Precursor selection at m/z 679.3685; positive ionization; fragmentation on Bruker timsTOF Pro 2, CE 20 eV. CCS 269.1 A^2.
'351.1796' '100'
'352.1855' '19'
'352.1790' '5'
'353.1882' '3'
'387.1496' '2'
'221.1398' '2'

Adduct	[2M+Na]+
Formula	C18H24N4O2
Fragments	351.1796 C18H24N4NaO2+
Rdbe	9
Smiles	COC1CC(N(C)C(=O)c2cnc3c(cnn3C3CCCC3)c2)C1
Name	1-cyclopentyl-N-methyl-N-[(1s,3s)-3-methoxycyclobutyl]-1H-pyrazolo[3,4-b]pyridine-5-carboxamide
